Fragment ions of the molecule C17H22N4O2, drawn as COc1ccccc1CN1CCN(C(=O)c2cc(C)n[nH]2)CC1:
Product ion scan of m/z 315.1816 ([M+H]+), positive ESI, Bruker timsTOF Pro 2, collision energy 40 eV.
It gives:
>30% | 121.0653 [C8H9O+],91.0548 [C7H7+]
5-30% | 93.0703 [C7H9+]
<5% | 109.0404 [C5H5N2O+],77.0396 [C6H5+]
